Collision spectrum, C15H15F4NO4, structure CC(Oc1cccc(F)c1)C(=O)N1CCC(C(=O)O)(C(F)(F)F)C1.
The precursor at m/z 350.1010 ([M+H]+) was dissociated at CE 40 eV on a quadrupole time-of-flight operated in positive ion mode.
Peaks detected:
productMz:91.055 | h:10 | ann:C7H7+ / productMz:95.030 | h:17 | ann:C6H4F+ / productMz:109.046 | h:16 | ann:C4H7F2O+ / productMz:111.061 | h:27 / productMz:138.053 | h:10 | ann:C5H7F3N+ / productMz:139.056 | h:100 / productMz:146.042 | h:35 / productMz:155.019 | h:9 | ann:C4H4F3NO2+ / productMz:166.048 | h:22 | ann:C6H7F3NO+ / productMz:170.082 | h:10 / productMz:182.043 | h:17 | ann:C6H7F3NO2+ / productMz:183.050 | h:17 | ann:C6H8F3NO2+ / productMz:184.058 | h:43 | ann:C6H9F3NO2+ / productMz:194.079 | h:72 | ann:C8H11F3NO+ / productMz:210.074 | h:73 | ann:C8H11F3NO2+ / productMz:239.077 | h:17 | ann:C9H12F3NO3+
